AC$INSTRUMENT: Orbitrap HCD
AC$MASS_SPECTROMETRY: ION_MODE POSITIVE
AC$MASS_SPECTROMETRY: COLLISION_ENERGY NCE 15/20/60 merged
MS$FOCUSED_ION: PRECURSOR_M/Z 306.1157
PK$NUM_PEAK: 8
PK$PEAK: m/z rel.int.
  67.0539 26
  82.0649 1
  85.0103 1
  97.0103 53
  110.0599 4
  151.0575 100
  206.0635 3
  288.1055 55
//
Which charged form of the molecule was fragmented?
[M+H]+
Mass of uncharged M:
305.1086
Parent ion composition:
C16H20NO3S+
Determine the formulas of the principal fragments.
288.1055 C16H18NO2S+; 151.0575 C9H11S+; 97.0103 C5H5S+
Assign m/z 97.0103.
C5H5S+
Name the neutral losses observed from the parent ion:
H2O (water) to 288.1055
Q: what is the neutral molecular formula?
C16H19NO3S
Report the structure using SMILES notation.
O=C(NCC(O)c1ccoc1)C1(c2cccs2)CCCC1
